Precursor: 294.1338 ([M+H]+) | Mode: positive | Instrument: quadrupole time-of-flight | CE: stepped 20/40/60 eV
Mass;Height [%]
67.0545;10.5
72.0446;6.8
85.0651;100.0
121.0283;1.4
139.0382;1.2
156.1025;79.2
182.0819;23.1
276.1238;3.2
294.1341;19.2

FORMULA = C15H19NO5
SMILES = O=C(O)c1ccc(OCCNC(=O)C2CCCCO2)cc1
